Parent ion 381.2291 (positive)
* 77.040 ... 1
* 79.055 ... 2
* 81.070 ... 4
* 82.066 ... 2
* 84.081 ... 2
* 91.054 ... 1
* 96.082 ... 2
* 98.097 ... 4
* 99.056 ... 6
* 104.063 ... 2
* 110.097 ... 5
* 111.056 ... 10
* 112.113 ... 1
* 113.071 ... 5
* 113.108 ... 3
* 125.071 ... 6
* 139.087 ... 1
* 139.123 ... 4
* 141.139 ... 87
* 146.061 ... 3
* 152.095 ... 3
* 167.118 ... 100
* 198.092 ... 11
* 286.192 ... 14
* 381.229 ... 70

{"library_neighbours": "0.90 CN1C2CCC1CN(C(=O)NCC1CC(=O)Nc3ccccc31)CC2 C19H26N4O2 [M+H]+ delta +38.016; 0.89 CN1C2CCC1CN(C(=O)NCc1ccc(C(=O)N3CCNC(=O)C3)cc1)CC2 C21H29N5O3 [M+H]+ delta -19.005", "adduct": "[M+H]+", "formula": "C22H28N4O2", "fragments": "286.192 C17H24N3O+, 198.092 C13H12NO+, 167.118 C9H15N2O+, 141.139 C8H17N2+, 111.056 C5H7N2O+", "smiles": "CN1C2CCC1CN(C(=O)NCc1ccc(Cn3ccccc3=O)cc1)CC2", "instrument": "Bruker timsTOF Pro 2", "collision_energy": "20/40/60 eV combined", "ccs": "182.0"}
